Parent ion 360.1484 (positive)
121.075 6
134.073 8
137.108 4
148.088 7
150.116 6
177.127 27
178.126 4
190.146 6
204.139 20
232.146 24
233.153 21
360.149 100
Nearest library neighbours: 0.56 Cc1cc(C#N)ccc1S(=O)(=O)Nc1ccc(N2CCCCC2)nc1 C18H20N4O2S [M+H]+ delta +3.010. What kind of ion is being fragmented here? [M+H]+. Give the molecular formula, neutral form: C19H22ClN3O2. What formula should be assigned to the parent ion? C19H23ClN3O2+. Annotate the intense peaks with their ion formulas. 150.116 C9H14N2+. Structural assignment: CC(Oc1ccccc1Cl)C(=O)Nc1ccc(N2CCCCC2)nc1. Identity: 2-(2-chlorophenoxy)-N-[6-(piperidin-1-yl)pyridin-3-yl]propanamide. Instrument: Bruker timsTOF Pro 2. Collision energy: stepped 20/40/60 eV. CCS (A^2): 192.6.
